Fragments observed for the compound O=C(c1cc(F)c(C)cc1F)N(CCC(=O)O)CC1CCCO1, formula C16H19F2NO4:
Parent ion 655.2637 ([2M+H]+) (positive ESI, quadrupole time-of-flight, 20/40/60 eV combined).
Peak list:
114.092[3] = C6H12NO+
310.125[9] = C16H18F2NO3+
328.136[100] = C16H20F2NO4+
